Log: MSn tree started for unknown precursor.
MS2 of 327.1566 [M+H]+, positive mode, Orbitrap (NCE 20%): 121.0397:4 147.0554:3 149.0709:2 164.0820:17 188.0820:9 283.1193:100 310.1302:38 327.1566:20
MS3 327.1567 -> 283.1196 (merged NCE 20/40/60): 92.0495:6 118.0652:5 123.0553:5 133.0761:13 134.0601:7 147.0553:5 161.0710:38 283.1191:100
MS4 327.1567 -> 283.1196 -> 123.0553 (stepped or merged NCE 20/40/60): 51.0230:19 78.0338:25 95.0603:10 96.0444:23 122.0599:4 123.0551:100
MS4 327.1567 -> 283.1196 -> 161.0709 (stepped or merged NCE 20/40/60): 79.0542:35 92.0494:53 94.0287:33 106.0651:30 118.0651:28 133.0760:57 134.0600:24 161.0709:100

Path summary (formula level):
C16H19N6O2+ -(CH4N2)-> C15H15N4O2+ -(C9H8N2O)-> C6H7N2O+
C16H19N6O2+ -(CH4N2)-> C15H15N4O2+ -(C6H6N2O)-> C9H9N2O+
Neutral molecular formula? C16H18N6O2
Enter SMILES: Cc1ncncc1C(=O)N1CCN(c2ncccc2C(N)=O)CC1
